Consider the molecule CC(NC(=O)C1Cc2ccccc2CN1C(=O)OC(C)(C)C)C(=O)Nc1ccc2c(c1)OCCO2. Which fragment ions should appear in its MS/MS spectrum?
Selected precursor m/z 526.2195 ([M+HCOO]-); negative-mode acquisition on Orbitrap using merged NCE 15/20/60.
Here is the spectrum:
strong (>30%): 406.139 [C22H20N3O5-] 201.065
medium (5-30%): 122.024 115.054
weak (<5%): 247.071 221.092 212.070 199.050 193.060 158.060 41.998 [CNO-]
